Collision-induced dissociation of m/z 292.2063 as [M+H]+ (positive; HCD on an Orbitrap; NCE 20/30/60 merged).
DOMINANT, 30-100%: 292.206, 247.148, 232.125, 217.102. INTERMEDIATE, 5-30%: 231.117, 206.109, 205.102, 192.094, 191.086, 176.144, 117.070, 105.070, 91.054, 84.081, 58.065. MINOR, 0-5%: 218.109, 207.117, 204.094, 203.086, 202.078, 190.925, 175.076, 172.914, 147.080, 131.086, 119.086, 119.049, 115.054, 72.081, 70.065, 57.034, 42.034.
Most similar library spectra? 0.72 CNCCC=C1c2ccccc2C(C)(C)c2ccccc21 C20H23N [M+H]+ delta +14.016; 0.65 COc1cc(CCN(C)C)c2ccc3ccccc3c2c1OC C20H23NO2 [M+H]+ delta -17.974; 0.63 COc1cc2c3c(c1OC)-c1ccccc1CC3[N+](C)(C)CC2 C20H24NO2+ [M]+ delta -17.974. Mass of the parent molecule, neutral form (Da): 291.1987. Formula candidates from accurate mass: C21H25N (+1.1 ppm), C11H23F2N7 (+2.5 ppm), C18H26FNO (-2.8 ppm), C13H29N3O2S (+3.3 ppm). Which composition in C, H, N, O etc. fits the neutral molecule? C21H25N. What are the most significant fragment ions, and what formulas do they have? 247.148 C19H19+, 232.125 C18H16+, 217.102 C17H13+, 105.070 C8H9+, 84.081 C5H10N+. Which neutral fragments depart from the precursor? C2H7N (dimethylamine or ethylamine) to 247.148. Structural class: Benzenoids > Anthracenes. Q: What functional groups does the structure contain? tertiary amine, benzene ring. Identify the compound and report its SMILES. c1ccc2c(c1)C(C)(C)c1ccccc1C2=CCCN(C)C. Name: Melitracen.
